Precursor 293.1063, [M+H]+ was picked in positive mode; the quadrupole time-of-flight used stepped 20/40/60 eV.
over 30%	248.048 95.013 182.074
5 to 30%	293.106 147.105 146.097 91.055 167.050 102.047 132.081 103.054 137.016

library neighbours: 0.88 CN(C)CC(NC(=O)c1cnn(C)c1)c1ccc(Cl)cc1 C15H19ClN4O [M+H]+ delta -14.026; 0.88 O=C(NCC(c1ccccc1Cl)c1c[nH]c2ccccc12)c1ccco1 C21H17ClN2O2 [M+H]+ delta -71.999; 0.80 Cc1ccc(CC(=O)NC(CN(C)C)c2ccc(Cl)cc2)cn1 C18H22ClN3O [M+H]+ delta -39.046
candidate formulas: C15H17ClN2O2 (+4.0 ppm), C14H17N2O3P (+4.6 ppm), C11H21N2O3PS (-6.9 ppm); 42 CHNOPSFCl formulas within 10 ppm
formula: C15H17ClN2O2
fragments: 248.048 C13H11ClNO2+, 182.074 C10H13ClN+, 147.105 C10H13N+, 146.097 C10H12N+, 95.013 C5H3O2+
diagnostic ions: 91.055 = benzyl/tropylium
smiles: CN(C)CC(NC(=O)c1ccoc1)c1ccc(Cl)cc1
